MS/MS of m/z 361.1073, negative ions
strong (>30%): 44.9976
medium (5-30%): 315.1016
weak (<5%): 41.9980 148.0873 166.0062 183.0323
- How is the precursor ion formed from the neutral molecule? [M+HCOO]-
- Candidate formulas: C16H17ClN4O (0.0 ppm), C12H26FO2PS2 (-1.5 ppm), C8H21ClN6O3S (+2.1 ppm); 29 CHNOPSFCl formulas within 5 ppm
- Top-ranked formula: C16H17ClN4O
- Determine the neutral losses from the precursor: CH2O2 (formic acid from the adduct) to 315.1016
- Number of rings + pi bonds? 10
- Assigned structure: O=C(NCc1ccc(Cl)cc1)NC1CN(c2ccccn2)C1
- Instrument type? Orbitrap ID-X
- Energy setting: NCE 20
